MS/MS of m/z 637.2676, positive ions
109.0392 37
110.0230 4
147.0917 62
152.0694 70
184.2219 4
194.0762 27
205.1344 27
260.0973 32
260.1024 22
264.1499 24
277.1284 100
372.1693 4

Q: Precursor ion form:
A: [2M+H]+
Q: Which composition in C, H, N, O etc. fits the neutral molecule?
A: C13H17F3N4O2
Q: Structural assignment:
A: CC(=O)N1CC(NC(=O)c2c[nH]c(C)n2)CCC1C(F)(F)F
Q: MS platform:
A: Bruker timsTOF Pro 2
Q: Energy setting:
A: 60 eV
Q: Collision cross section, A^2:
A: 245.5
